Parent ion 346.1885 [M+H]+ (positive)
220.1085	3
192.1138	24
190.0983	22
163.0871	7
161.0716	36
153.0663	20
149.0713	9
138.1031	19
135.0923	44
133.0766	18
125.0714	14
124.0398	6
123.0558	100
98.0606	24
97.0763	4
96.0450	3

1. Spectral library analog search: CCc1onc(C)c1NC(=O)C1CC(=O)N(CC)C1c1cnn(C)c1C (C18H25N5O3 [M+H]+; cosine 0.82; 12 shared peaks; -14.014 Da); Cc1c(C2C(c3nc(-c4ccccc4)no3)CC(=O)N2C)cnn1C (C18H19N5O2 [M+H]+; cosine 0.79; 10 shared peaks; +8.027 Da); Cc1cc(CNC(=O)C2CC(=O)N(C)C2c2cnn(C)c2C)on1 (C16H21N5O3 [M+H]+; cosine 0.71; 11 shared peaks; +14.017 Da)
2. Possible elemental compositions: C17H23N5O3 (+3.3 ppm), C14H27N5O3S (-6.5 ppm), C11H28ClN5O5 (+9.6 ppm); 37 CHNOPSFCl formulas within 10 ppm
3. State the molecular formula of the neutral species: C17H23N5O3
4. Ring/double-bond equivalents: 9
5. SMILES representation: CCc1onc(C)c1NC(=O)C1CC(=O)N(C)C1c1cnn(C)c1C
6. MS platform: Bruker timsTOF Pro 2
7. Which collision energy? 40 eV
8. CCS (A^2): 187.8
